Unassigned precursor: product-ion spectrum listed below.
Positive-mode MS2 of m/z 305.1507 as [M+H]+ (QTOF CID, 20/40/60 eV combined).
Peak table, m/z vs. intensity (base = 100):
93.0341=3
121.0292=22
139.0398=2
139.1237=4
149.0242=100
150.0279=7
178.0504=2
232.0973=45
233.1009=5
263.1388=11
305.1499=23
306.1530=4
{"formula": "C16H20N2O4", "smiles": "C1CC(N(C)C(C)=O)CCN1C(=O)c1ccc(C(=O)O)cc1"}
